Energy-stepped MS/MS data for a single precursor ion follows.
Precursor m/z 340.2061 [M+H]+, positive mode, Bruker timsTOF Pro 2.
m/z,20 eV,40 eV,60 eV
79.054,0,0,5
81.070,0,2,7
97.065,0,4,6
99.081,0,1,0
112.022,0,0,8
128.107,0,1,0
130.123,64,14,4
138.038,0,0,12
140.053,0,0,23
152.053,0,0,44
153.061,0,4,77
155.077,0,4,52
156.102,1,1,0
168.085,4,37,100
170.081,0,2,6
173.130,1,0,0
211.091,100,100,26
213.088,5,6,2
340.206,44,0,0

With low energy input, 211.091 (C10H15N2OS+) is the prominent product ion; with high energy input, 168.085 (C9H14NS+) is.
FRAGMENTS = 211.091 C10H15N2OS+; 168.085 C9H14NS+; 155.077 C8H13NS+; 153.061 C8H11NS+; 152.053 C8H10NS+; 140.053 C7H10NS+; 138.038 C7H8NS+; 130.123 C7H16NO+
FORMULA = C17H29N3O2S
SMILES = CN(CC1CCCCO1)C(=O)NCCc1nc(C(C)(C)C)cs1
NAME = 3-[2-(4-tert-butyl-1,3-thiazol-2-yl)ethyl]-1-methyl-1-[(oxan-2-yl)methyl]urea
